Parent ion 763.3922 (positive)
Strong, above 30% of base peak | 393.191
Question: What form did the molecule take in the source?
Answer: [2M+Na]+
Question: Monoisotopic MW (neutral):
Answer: 370.2005
Question: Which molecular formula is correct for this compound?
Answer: C20H26N4O3
Question: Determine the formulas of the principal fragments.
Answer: 393.191 C20H26N4NaO3+
Question: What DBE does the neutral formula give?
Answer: 10
Question: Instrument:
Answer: Bruker timsTOF Pro 2
Question: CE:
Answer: 40 eV
Question: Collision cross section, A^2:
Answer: 282.7
